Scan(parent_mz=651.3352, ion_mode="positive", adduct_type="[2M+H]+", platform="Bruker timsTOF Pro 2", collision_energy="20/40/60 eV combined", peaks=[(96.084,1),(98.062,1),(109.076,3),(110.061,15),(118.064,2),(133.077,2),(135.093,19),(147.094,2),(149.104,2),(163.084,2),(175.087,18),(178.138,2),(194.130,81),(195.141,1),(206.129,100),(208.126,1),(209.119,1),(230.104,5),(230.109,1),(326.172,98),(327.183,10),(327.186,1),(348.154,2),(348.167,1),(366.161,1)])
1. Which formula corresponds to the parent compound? C16H19N7O
2. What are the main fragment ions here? 326.172 C16H20N7O+; 230.104 C11H12N5O+; 206.129 C11H16N3O+; 194.130 C10H16N3O+; 175.087 C10H11N2O+; 135.093 C8H11N2+; 110.061 C6H8NO+
3. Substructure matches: lactam, nitrile, pyrazole
4. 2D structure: Cc1c(C2C(CNc3nccnc3C#N)CC(=O)N2C)cnn1C
